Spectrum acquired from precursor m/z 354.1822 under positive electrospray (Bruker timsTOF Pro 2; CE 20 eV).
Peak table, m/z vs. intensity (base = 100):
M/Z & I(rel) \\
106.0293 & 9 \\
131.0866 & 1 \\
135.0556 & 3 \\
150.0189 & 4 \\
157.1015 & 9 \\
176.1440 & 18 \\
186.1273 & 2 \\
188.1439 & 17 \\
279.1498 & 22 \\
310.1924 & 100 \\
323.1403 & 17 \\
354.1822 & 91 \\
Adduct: [M+H]+
Neutral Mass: 353.1739
Precursor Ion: C20H24N3O3+
Fragments: 323.1403 C19H19N2O3+; 310.1924 C19H24N3O+; 279.1498 C18H19N2O+; 188.1439 C13H18N+; 176.1440 C12H18N+
Neutral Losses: CH5N (methylamine) to 323.1403, CO2 (carbon dioxide) to 310.1924
Formula: C20H23N3O3
Rdbe: 11
Groups: carboxylic acid, amide, tertiary amine, benzene ring, pyridine, piperidine
Smiles: CN1CCCC(CNC(=O)c2ccc(C(=O)O)nc2)C1c1ccccc1
